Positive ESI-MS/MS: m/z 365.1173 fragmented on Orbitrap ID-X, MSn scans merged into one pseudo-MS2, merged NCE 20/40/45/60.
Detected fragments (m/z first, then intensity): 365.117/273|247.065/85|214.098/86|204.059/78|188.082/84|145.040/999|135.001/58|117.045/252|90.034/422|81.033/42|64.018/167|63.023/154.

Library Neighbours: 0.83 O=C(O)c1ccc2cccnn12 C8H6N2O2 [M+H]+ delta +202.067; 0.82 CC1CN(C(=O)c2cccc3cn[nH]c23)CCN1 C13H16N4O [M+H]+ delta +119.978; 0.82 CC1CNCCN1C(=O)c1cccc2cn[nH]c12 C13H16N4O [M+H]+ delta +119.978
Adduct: [M+H]+
Candidate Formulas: C13H23ClF2O7 (0.0 ppm), C18H16N6OS (-1.7 ppm), C11H19F3N2O8 (+1.8 ppm), C14H18F2N2O7 (+5.0 ppm); 63 CHNOPSFCl formulas within 5 ppm
Formula: C18H16N6OS
Fragments: 247.065 C11H11N4OS+; 214.098 C12H12N3O+; 145.040 C8H5N2O+; 117.045 C7H5N2+; 64.018 C4H2N+
Smiles: O=C(c1cnc2ccccn12)N1CCN(c2ncnc3ccsc23)CC1
